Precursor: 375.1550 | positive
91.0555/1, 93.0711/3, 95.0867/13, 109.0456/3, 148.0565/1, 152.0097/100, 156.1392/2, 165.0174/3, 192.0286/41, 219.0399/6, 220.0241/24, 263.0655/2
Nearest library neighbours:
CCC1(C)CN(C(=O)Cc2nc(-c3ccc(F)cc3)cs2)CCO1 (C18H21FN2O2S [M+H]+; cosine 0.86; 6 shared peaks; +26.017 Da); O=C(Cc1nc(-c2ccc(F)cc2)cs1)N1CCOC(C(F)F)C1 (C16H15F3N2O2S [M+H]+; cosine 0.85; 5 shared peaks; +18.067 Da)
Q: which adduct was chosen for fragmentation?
[M+H]+
Calc. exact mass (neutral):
374.1464
Anyone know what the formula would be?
C20H23FN2O2S
Write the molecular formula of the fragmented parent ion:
C20H24FN2O2S+
Fragment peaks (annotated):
220.0241 C11H7FNOS+; 219.0399 C11H8FN2S+; 192.0286 C10H7FNS+; 109.0456 C7H6F+; 95.0867 C7H11+
Canonical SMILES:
O=C(Cc1nc(-c2ccc(F)cc2)cs1)N1CCOC2(CCCCC2)C1
Instrument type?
Bruker timsTOF Pro 2
Which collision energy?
60 eV
Collision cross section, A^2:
194.4
